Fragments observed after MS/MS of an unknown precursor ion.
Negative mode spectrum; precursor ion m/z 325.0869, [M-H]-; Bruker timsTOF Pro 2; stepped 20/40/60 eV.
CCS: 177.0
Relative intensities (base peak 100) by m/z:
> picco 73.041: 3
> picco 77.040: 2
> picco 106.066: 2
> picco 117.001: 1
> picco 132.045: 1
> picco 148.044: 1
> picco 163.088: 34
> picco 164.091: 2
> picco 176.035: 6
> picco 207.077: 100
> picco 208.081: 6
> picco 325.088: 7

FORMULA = C14H18N2O5S
SMILES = CN(C(=O)NCc1cccc(C(=O)O)c1)C1CCS(=O)(=O)C1
